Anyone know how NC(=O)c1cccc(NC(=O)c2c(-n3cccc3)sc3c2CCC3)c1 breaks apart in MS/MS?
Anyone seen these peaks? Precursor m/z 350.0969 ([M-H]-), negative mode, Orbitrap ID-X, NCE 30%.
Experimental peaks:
MZ = { 41.9983, 111.0202, 161.0357, 188.0540, 350.0973 };
I = { 23, 11, 100, 64, 5 };
